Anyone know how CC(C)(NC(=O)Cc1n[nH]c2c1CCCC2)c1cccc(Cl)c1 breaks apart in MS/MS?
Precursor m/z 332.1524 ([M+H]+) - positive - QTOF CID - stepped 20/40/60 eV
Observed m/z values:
• 107.061; 6 [C6H7N2+]
• 125.016; 42 [C7H6Cl+]
• 135.092; 100 [C8H11N2+]
• 153.047; 31 [C9H10Cl+]
• 163.087; 28 [C9H11N2O+]
• 180.114; 91
• 332.153; 2 [C18H23ClN3O+]
Collision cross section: 185.7
